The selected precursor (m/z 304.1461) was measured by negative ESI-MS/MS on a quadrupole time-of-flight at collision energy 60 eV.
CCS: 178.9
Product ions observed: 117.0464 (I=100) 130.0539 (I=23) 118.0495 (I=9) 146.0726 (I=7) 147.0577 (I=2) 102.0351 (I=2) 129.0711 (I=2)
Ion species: [M-H]-. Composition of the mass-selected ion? C19H18N3O-. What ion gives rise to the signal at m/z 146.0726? C8H8N3-. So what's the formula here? C19H19N3O. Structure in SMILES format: Cc1cccc(C2(C(=O)NCc3nc4ccccc4[nH]3)CC2)c1.
